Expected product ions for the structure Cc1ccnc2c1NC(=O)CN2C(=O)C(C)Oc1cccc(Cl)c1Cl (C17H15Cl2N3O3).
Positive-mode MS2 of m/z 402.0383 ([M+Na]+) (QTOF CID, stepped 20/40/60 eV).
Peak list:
86.060,100;
240.075,66;
218.092,36;
402.038,11;
150.997,7;
190.101,6;
125.017,5;
123.001,4;
190.095,3;
238.069,3;
238.064,3;
162.102,3;
236.046,3;
153.010,2
CCS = 194.6
